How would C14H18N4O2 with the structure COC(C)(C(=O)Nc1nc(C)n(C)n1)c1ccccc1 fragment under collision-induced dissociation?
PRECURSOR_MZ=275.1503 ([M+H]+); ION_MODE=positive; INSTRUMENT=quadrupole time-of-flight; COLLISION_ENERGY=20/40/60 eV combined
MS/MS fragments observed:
intense: m/z 243.125 [C13H15N4O+]	103.055 [C8H7+]
moderate: m/z 215.130 [C12H15N4+]	225.114 [C13H13N4+]	77.039 [C6H5+]	125.083	123.067 [C5H7N4+]	137.083 [C6H9N4+]
faint: m/z 130.066 [C9H8N+]	200.106	131.072 [C9H9N+]	113.083 [C4H9N4+]	185.083
Ion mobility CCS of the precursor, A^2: 168.9
